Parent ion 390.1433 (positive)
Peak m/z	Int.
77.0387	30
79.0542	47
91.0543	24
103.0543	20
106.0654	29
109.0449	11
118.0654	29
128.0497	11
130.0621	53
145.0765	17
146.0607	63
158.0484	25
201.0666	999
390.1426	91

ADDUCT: [M+H]+
CANDIDATE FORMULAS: C20H18F3N3O2 (+2.3 ppm), C13H21FN7O4P (-4.2 ppm), C11H22ClF2N7O4 (-7.6 ppm), C26H16FN3 (+8.2 ppm); 119 CHNOPSFCl formulas within 10 ppm
FORMULA: C20H18F3N3O2
PRECURSOR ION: C20H19F3N3O2+
DIAGNOSTIC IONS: 91.0543 = benzyl/tropylium, 77.0387 = phenyl
NAME: 1-(4-methylphenyl)-5-oxo-N-(1,1,1-trifluoro-3-phenylpropan-2-yl)-2,5-dihydro-1H-pyrazole-3-carboxamide
SMILES: Cc1ccc(-n2[nH]c(C(=O)NC(Cc3ccccc3)C(F)(F)F)cc2=O)cc1
INSTRUMENT: Bruker timsTOF Pro 2
COLLISION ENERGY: 20/40/60 eV combined
CCS: 192.8
